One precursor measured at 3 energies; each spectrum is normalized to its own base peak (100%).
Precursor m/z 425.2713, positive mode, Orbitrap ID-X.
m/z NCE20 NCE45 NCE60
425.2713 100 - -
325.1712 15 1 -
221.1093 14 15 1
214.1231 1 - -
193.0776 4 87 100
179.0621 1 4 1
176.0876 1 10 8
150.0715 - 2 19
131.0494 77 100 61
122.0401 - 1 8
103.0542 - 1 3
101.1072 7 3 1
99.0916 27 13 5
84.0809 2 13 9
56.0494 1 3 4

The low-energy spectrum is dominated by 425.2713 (C25H34FN4O+), the high-energy spectrum by 193.0776 (C10H10FN2O+).
{"adduct": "[M+H]+", "fragments": "325.1712 C20H22FN2O+; 221.1093 C12H14FN2O+; 193.0776 C10H10FN2O+; 150.0715 C9H9FN+; 131.0494 C9H7O+; 99.0916 C5H11N2+; 84.0809 C5H10N+", "formula": "C25H33FN4O", "smiles": "CC1CN(Cc2ccc(CC(=O)N3CCC(Nc4cccc(F)c4)CC3)cc2)CCN1", "name": "Camicinal"}
